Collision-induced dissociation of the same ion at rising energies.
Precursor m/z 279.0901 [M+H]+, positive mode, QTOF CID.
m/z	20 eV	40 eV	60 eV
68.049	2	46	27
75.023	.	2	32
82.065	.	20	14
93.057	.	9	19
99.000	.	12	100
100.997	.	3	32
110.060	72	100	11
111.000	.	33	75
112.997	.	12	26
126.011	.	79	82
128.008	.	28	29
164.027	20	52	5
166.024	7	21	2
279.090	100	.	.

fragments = 164.027 C9H7ClN+, 126.011 C6H5ClN+, 111.000 C6H4Cl+, 110.060 C6H8NO+, 93.057 C6H7N+, 82.065 C5H8N+, 75.023 C6H3+, 68.049 C4H6N+
formula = C14H15ClN2O2
name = N-(4-chlorophenyl)-3-(3,5-dimethyl-1,2-oxazol-4-yl)propanamide
smiles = Cc1noc(C)c1CCC(=O)Nc1ccc(Cl)cc1
